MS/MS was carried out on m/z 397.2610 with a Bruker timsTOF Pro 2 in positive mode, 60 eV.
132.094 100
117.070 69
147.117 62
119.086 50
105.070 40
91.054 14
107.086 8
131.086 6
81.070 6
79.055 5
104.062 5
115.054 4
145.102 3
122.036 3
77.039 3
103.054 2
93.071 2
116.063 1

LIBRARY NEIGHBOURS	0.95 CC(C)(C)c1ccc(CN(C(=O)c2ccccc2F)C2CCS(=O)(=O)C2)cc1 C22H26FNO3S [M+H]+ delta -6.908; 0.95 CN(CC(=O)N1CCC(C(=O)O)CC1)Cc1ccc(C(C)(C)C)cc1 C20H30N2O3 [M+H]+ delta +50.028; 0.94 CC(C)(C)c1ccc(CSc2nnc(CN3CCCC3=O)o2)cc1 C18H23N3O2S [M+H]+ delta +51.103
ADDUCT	[M+H]+
CANDIDATE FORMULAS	C20H33FN4O3 (+0.1 ppm), C17H34F2N4O4 (-2.7 ppm), C23H32N4O2 (+3.0 ppm); 43 CHNOPSFCl formulas within 10 ppm
FORMULA	C23H32N4O2
FRAGMENTS	147.117 C11H15+, 132.094 C10H12+, 119.086 C9H11+, 117.070 C9H9+, 105.070 C8H9+
DIAGNOSTIC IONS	91.054 = benzyl/tropylium
SMILES	CC(C)(C)c1ccc(Cn2nccc2NC(=O)N2CCOCC3(CCC3)C2)cc1
